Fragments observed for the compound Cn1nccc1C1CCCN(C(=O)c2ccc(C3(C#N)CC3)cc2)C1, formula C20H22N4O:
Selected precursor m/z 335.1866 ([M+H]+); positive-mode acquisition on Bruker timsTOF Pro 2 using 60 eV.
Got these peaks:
over 30%: m/z 115.055
5 to 30%: m/z 116.052,140.050,141.058,142.065,170.061
up to 5%: m/z 89.039,95.060
CCS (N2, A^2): 174.8
